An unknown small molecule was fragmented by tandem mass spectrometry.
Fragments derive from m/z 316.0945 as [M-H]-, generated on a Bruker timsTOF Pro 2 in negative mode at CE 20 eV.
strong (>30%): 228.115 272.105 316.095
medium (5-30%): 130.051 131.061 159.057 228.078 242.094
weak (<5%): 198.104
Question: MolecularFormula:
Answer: C15H15N3O5
Question: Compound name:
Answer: 4-{8-methyl-4-oxo-4H-pyrido[1,2-a]pyrimidine-3-carbonyl}morpholine-2-carboxylic acid
Question: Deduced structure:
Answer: Cc1ccn2c(=O)c(C(=O)N3CCOC(C(=O)O)C3)cnc2c1
